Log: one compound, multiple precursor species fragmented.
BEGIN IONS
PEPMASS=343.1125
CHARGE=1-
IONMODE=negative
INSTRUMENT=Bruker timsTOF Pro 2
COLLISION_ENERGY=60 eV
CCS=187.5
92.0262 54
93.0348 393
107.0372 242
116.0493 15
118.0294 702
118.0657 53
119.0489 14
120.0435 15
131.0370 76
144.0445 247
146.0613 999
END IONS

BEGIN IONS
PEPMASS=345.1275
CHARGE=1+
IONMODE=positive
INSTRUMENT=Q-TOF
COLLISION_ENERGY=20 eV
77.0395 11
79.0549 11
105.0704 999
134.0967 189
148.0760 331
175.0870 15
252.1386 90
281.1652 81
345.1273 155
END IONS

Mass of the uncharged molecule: 344.1198 from 343.1125 as [M-H]-, 344.1202 from 345.1275 as [M+H]+.
Molecular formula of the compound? C18H20N2O3S
Assign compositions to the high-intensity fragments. from the [M-H]- precursor, 146.0613 C9H8NO-, 144.0445 C9H6NO-, 131.0370 C8H5NO-, 118.0657 C8H8N-, 118.0294 C7H4NO-
Assigned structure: Cc1cccc(CS(=O)(=O)NCC(C)c2nc3ccccc3o2)c1
Can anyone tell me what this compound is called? N-[2-(1,3-benzoxazol-2-yl)propyl]-1-(3-methylphenyl)methanesulfonamide
